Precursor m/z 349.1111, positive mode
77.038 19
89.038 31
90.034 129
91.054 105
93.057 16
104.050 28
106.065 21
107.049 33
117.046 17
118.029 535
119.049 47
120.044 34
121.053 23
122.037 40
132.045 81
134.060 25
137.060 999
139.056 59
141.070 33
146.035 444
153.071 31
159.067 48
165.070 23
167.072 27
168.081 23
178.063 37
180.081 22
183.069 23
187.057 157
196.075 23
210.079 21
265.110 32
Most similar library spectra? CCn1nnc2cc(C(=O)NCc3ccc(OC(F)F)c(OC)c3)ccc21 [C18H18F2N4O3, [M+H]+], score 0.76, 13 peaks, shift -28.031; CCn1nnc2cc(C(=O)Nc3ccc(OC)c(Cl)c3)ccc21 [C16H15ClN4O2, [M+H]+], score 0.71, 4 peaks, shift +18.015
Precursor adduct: [M+H]+
Formula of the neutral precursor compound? C16H14F2N4O3
Which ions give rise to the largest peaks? 187.057 C9H9F2O2+; 146.035 C7H4N3O+; 137.060 C8H9O2+; 132.045 C8H6NO+; 91.054 C7H7+
Which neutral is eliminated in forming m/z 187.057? C7H6N4O
Are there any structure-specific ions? 107.049 = hydroxybenzyl, 91.054 = benzyl/tropylium
Name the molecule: N-{[4-(difluoromethoxy)-3-methoxyphenyl]methyl}-1H-1,2,3-benzotriazole-5-carboxamide
Structure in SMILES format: COc1cc(CNC(=O)c2ccc3[nH]nnc3c2)ccc1OC(F)F
Instrument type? Bruker timsTOF Pro 2
Energy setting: 40 eV
CCS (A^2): 176.0
